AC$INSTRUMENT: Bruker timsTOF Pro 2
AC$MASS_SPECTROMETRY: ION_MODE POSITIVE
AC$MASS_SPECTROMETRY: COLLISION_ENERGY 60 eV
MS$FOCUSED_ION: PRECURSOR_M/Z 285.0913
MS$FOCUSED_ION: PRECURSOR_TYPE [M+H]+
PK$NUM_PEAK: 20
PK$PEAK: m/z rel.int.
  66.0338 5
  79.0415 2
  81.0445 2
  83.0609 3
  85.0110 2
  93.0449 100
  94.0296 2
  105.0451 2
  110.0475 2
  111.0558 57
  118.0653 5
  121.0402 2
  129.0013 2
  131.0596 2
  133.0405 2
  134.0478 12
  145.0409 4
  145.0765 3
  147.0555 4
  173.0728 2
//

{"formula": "C12H16N2O4S", "smiles": "CCOc1ncccc1NC(=O)C1CCS(=O)(=O)C1"}
